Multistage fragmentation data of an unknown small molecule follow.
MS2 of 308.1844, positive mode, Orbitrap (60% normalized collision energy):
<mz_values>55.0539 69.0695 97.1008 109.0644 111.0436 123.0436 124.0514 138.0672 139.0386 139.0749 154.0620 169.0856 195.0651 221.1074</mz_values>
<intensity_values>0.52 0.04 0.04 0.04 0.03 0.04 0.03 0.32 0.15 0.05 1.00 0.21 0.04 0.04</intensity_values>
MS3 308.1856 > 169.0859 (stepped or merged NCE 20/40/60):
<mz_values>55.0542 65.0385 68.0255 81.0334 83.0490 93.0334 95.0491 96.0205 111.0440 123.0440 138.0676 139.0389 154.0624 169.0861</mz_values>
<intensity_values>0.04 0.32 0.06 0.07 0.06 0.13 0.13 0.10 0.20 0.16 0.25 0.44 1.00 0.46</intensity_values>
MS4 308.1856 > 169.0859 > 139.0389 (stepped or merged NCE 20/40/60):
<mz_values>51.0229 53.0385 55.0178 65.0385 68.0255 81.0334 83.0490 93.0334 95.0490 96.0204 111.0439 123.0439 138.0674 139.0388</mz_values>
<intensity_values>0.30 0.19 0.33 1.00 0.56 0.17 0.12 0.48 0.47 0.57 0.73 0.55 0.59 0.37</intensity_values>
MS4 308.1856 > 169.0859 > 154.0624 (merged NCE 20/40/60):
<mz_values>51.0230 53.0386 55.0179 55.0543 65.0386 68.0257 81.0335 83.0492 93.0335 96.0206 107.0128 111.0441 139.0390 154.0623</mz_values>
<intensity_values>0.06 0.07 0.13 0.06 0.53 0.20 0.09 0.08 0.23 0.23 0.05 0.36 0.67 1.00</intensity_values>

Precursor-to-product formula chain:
C17H26NO4+ -(C8H13NO)-> C9H13O3+ -(C2H6)-> C7H7O3+
C17H26NO4+ -(C8H13NO)-> C9H13O3+ -(CH3)-> C8H10O3+
adduct: [M+H]+
formula: C17H25NO4
smiles: COc1cc(C(=O)NC2CCC(C)CC2)cc(OC)c1OC
